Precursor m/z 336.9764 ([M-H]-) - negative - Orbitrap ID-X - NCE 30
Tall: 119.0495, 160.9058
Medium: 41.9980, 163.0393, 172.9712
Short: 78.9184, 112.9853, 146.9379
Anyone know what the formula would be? C12H11BrN4OS. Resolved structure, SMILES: O=C(NC1CN(c2cnccn2)C1)c1cc(Br)cs1.
